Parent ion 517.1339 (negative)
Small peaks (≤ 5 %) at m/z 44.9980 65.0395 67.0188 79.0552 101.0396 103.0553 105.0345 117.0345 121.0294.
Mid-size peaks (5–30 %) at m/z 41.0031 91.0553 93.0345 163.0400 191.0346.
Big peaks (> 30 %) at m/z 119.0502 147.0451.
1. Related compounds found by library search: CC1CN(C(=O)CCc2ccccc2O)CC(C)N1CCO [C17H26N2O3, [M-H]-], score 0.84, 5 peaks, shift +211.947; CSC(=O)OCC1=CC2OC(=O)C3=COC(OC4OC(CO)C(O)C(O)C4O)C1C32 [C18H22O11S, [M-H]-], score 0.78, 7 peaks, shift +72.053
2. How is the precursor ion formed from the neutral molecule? [M-H]-
3. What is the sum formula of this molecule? C25H26O12
4. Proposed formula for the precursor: C25H25O12-
5. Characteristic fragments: 163.0400 = coumarate
6. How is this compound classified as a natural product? Terpenoids / Monoterpenoids
7. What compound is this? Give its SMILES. O=C(C=Cc1ccc(O)cc1)OCC1=CC2OC(=O)C3=COC(OC4OC(CO)C(O)C(O)C4O)C1C32
8. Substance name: 10-O-Coumaroyl-10-O-deacetylasperuloside
9. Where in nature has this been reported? Daphniphyllum himalense, Daphniphyllum himalaense, Daphniphyllum angustifolium
10. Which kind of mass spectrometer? Orbitrap ID-X, MSn scans merged into one pseudo-MS2
11. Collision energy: NCE 20/30/40/60 merged
